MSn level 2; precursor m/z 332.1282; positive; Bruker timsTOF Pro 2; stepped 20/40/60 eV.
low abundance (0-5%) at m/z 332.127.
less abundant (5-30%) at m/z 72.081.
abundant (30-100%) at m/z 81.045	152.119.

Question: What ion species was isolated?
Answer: [M+H]+
Question: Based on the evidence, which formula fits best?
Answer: C16H18ClN5O
Question: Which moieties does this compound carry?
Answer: tertiary amine; benzene ring; pyrazole; aryl chloride
Question: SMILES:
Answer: CCCN(Cc1cc[nH]n1)Cc1nnc(-c2ccccc2Cl)o1
